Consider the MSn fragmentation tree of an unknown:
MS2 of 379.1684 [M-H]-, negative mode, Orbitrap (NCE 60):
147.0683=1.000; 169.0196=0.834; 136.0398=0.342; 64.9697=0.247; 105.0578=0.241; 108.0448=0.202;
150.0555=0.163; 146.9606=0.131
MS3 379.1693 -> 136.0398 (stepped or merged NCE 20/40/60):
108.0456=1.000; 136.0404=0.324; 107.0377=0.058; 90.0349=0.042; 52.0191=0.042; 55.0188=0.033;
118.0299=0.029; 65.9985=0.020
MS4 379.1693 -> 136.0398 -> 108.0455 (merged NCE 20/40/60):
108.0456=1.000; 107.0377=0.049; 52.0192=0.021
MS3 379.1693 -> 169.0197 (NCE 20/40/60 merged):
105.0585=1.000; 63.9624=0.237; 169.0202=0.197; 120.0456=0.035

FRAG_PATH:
C19H27N2O4S- -(C12H20NO2)-> C7H7NO2S-
{"formula": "C19H28N2O4S", "smiles": "CC(=O)Nc1cc(S(=O)(=O)N2CCCC(CC3CCOC3)C2)ccc1C"}
